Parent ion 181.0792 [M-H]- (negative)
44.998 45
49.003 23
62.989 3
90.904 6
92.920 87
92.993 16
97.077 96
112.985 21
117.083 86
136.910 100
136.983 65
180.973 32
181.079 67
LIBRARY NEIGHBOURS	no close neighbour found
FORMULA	C6H12F2N2O2
CLASS	Organic acids and derivatives > Carboxylic acids and derivatives > Amino acids, peptides, and analogues
SMILES	NCCCC(N)(C(=O)O)C(F)F
NAME	Eflornithine
INSTRUMENT	Orbitrap ID-X
COLLISION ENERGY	NCE 15/20/60 merged
